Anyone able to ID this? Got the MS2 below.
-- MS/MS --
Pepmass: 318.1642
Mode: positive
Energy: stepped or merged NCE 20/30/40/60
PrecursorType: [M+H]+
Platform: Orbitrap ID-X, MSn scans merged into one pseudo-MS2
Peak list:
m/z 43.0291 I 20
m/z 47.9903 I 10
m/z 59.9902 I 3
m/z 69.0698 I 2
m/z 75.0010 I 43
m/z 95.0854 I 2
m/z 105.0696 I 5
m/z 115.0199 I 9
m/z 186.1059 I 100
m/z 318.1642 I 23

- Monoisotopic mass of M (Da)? 317.1562
- The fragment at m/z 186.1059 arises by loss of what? C9H8O
- Which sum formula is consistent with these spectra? C17H23N3OS
- Ring/double-bond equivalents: 8
- Groups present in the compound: amide, benzene ring
- Translate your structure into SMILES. C(=O)(CCc1ccccc1)Nc1nnc(CCCCCC)s1
